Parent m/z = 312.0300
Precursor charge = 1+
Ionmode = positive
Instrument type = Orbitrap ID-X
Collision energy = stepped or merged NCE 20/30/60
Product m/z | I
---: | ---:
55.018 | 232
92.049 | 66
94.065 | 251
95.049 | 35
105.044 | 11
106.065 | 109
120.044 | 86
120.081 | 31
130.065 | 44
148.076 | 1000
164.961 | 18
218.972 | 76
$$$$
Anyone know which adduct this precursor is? [M+H]+. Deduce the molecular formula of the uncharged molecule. C12H13N3OS3. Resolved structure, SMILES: CSc1nsc(SCCC(=O)Nc2ccccc2)n1.
